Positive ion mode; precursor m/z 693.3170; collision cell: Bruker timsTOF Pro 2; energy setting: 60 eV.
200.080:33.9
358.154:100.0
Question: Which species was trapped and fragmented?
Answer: [2M+Na]+
Question: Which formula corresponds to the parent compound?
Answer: C20H21N3O2
Question: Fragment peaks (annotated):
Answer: 200.080 C9H11N3NaO+
Question: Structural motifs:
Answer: amide; nitrile; benzene ring; pyridine
Question: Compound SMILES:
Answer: C1Cc2ccc(CC(=O)Nc3ncccc3OCCCC#N)cc2C1
Question: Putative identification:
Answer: N-[3-(3-cyanopropoxy)pyridin-2-yl]-2-(2,3-dihydro-1H-inden-5-yl)acetamide
